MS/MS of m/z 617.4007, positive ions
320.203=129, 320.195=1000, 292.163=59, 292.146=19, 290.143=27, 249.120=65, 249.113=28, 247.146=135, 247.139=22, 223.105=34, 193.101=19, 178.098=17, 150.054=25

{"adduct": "[2M+Na]+", "formula": "C15H27N3O3", "fragments": "320.195 C15H27N3NaO3+, 292.163 C13H23N3NaO3+, 223.105 C9H16N2NaO3+", "smiles": "CCN(CC(=O)N1CCCC(O)(CC(=O)NC)C1)C1CC1", "name": "2-(1-{2-[cyclopropyl(ethyl)amino]acetyl}-3-hydroxypiperidin-3-yl)-N-methylacetamide", "instrument": "Bruker timsTOF Pro 2", "collision_energy": "60 eV", "ccs": "240.2"}
